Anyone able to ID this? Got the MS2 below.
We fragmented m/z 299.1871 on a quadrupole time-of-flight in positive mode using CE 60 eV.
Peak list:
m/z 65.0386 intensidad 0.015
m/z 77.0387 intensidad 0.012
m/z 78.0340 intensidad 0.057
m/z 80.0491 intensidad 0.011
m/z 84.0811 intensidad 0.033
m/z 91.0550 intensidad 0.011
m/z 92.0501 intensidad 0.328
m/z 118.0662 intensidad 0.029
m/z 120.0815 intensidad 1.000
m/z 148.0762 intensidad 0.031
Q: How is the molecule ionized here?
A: [M+H]+
Q: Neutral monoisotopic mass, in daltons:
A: 298.1794
Q: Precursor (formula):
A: C17H23N4O+
Q: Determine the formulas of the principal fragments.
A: 120.0815 C8H10N+; 92.0501 C6H6N+; 78.0340 C5H4N+
Q: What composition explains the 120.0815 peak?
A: C8H10N+
Q: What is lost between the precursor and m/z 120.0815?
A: C9H13N3O
Q: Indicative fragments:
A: 84.0811 = tetrahydropyridinium (piperidine type)
Q: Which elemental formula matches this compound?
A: C17H22N4O
Q: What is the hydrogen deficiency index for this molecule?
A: 9
Q: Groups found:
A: amide, pyridine, piperidine, pyrazole
Q: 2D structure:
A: O=C(CCCc1ccccn1)N1CCCC(n2cccn2)C1
